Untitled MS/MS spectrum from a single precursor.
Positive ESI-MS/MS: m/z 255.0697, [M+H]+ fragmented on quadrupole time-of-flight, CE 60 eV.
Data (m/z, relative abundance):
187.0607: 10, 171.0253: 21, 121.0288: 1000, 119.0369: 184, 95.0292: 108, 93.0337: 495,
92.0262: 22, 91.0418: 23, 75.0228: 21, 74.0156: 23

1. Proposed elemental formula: C10H8F2N4O2
2. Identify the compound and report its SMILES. N(C(=O)c1ccc(OC(F)F)cc1)c1nnc[nH]1
